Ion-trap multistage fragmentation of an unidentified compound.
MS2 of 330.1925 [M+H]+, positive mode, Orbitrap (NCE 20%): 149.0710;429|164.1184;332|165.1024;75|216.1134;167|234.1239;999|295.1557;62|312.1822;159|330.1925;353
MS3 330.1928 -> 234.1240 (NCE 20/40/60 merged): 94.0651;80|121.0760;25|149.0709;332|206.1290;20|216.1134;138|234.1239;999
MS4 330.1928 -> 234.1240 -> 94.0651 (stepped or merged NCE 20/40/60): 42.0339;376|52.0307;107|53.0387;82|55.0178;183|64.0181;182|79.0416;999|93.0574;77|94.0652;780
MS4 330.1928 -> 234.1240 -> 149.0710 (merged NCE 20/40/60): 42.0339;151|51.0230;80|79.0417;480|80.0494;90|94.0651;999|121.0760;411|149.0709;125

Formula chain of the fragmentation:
C17H24N5O2+ -(C5H8N2)-> C12H16N3O2+ -(C6H8N2O2)-> C6H8N+
C17H24N5O2+ -(C5H8N2)-> C12H16N3O2+ -(C4H7NO)-> C8H9N2O+
Formula: C17H23N5O2
Smiles: Cc1c(C2OCCC2NC(=O)c2ccnc(N(C)C)c2)cnn1C
